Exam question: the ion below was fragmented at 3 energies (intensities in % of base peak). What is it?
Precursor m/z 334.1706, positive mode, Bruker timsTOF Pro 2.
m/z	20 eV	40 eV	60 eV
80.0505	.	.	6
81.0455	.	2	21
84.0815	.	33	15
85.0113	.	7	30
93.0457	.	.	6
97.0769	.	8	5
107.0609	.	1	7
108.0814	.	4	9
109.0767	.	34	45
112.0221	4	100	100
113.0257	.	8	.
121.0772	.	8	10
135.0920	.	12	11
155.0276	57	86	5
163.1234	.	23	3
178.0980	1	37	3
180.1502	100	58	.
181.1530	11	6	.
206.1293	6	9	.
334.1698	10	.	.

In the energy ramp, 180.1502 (C10H18N3+) starts as the base peak and 112.0221 (C5H6NS+) ends as it.
What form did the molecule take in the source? [M+H]+. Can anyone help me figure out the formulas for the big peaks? 180.1502 C10H18N3+, 178.0980 C9H12N3O+, 163.1234 C10H15N2+, 155.0276 C6H7N2OS+, 135.0920 C8H11N2+, 112.0221 C5H6NS+, 109.0767 C6H9N2+, 84.0815 C5H10N+. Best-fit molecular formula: C16H23N5OS. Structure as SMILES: CCn1cc(C2CCN(C(=O)NCCc3cscn3)CC2)cn1.
